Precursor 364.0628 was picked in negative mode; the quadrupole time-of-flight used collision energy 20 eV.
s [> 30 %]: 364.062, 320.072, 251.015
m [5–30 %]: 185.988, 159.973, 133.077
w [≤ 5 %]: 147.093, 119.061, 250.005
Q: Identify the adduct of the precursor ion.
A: [M-H]-
Q: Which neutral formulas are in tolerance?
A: C17H17Cl2N3O2 (+0.8 ppm), C9H17F2N3O8S (-1.0 ppm), C14H10F3N7S (+8.3 ppm); 130 CHNOPSFCl formulas within 10 ppm
Q: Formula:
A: C17H17Cl2N3O2
Q: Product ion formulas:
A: 320.072 C16H16Cl2N3-, 185.988 C8H6Cl2N-, 159.973 C6H4Cl2N-
Q: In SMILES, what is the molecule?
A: Clc1cc(N2CCN(Cc3ncccc3C(=O)O)CC2)ccc1Cl
